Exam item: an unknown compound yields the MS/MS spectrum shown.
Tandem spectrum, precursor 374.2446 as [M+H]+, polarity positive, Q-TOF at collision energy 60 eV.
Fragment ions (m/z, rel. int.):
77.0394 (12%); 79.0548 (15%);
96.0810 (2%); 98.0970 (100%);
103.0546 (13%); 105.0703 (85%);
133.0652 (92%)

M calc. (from [M+H]+): 374.2446 - 1.0073 = 373.2373 Da
Elemental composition C21H31N3O3 (+2.1 ppm, RDBE 8), picked from 29 formulas within 10 ppm.
Identify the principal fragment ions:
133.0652 C9H9O+, loss of C12H23N3O2
105.0703 C8H9+, loss of C13H23N3O3
103.0546 C8H7+, loss of C13H25N3O3
98.0970 C6H12N+, loss of C15H20N2O3
79.0548 C6H7+, loss of C15H25N3O3
77.0394 C6H5+, loss of C15H27N3O3; phenyl
The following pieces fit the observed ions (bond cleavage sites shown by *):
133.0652 *C(=O)c1cc(C)cc(C)c1
105.0703 *c1cc(C)cc(C)c1
103.0546 *c1cc(C)cc(C)c1
98.0970 *CC1CCN(*)CC1
Identified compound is 3,5-dimethyl-N-(2-{4-[(morpholin-4-yl)methyl]piperidin-1-yl}-2-oxoethyl)benzamide; C21H31N3O3; c1(C(=O)NCC(=O)N2CCC(CN3CCOCC3)CC2)cc(C)cc(C)c1
